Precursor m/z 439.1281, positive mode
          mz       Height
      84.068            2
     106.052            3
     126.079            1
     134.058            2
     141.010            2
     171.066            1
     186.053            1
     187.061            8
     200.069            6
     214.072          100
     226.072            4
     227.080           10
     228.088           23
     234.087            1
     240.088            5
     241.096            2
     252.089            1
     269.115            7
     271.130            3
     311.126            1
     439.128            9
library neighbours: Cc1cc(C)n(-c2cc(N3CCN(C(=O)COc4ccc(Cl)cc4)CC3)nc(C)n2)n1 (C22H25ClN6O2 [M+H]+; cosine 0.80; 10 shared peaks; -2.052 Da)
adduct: [M+H]+
formula: C21H19ClN6O3
fragments: 228.088 C11H10N5O+, 214.072 C10H8N5O+, 187.061 C9H7N4O+
smiles: O=C(COc1ccc(Cl)cc1)N1CCN(c2ccc3nnc(-c4ccco4)n3n2)CC1
instrument: Orbitrap ID-X
collision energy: 45% (normalized)
